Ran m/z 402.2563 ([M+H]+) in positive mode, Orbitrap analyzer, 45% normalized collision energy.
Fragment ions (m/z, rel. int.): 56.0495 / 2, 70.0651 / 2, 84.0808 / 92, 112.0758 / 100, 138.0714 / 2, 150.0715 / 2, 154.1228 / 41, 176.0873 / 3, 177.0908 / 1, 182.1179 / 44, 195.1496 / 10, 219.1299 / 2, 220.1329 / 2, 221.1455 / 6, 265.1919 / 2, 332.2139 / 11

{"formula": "C23H32FN3O2", "smiles": "CCCC(=O)N1CCCC(C(=O)N2CCC(N3CCc4cc(F)ccc43)CC2)C1"}
